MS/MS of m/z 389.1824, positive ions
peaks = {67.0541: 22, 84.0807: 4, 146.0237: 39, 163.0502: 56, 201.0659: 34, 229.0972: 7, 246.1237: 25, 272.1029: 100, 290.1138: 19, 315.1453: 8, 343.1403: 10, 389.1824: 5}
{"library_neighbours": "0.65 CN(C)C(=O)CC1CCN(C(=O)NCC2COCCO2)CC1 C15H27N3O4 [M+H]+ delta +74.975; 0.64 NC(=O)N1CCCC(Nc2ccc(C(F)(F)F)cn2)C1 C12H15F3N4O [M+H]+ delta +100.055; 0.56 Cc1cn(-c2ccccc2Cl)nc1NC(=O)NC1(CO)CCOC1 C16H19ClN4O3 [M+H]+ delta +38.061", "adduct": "[M+H]+", "neutral_mass": "388.1747", "formula": "C19H24N4O5", "fragments": "343.1403 C17H19N4O4+; 315.1453 C16H19N4O3+; 272.1029 C14H14N3O3+; 246.1237 C13H16N3O2+; 201.0659 C11H9N2O2+; 163.0502 C8H7N2O2+; 146.0237 C8H4NO2+; 67.0541 C5H7+", "smiles": "CCOC(=O)C(C)NC(=O)N1CCC(n2c(=O)[nH]c3ccccc3c2=O)CC1", "name": "ethyl 2-(4-(2,4-dioxo-1,2-dihydroquinazolin-3(4H)-yl)piperidine-1-carboxamido)propanoate", "instrument": "Orbitrap ID-X", "collision_energy": "merged NCE 20/30/60"}
